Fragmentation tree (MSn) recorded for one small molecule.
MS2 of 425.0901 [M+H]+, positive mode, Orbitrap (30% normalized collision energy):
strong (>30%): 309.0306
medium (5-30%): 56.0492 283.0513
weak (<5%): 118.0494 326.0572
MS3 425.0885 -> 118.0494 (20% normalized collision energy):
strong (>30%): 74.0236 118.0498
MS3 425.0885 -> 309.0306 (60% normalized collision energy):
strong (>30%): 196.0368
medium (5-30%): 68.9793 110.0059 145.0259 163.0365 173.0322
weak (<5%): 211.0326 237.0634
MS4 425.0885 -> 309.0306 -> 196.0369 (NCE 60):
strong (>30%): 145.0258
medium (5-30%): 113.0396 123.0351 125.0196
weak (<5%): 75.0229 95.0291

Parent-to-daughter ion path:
C18H16F3N4O3S+ -(C4H8N2O2)-> C14H8F3N2OS+
1. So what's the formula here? C18H15F3N4O3S
2. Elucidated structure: N1CC(CNC(=O)c2cc3c(C)nn(-c4cccc(C(F)(F)F)c4)c3s2)OC1=O
